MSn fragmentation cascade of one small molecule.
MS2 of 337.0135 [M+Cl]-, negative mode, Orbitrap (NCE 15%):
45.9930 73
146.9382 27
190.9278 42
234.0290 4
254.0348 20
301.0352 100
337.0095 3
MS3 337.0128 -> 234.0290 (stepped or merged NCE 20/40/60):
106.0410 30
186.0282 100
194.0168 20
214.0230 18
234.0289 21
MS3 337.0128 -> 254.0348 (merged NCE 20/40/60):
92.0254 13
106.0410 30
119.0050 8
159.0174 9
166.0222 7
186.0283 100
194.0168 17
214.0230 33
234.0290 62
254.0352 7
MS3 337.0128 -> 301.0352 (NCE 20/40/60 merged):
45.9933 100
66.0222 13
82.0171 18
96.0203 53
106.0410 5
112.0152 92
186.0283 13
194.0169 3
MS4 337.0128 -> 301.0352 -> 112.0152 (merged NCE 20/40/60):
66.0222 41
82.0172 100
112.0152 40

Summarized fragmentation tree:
C8H7ClF5N4O3- -(ClFH3NO2)-> C8H4F4N3O-
C8H7ClF5N4O3- -(ClH2NO2)-> C8H5F5N3O-
C8H7ClF5N4O3- -(ClH)-> C8H6F5N4O3- -(C5H4F5NO)-> C3H2N3O2-
{"formula": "C8H7F5N4O3", "name": "EF-5", "smiles": "O=C(Cn1ccnc1[N+](=O)[O-])NCC(F)(F)C(F)(F)F"}
